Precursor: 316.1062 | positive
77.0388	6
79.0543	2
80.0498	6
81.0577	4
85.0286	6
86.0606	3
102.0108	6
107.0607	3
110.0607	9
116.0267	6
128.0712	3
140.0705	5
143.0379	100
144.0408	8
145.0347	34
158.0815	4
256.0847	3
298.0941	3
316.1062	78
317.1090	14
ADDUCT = [M+H]+
FORMULA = C13H18ClN3O4
SMILES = Cc1nn(CC(=O)N2CCOC(CC(=O)O)C2)c(C)c1Cl
NAME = 2-{4-[2-(4-chloro-3,5-dimethyl-1H-pyrazol-1-yl)acetyl]morpholin-2-yl}acetic acid
INSTRUMENT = Bruker timsTOF Pro 2
COLLISION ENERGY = 20/40/60 eV combined
CCS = 168.9
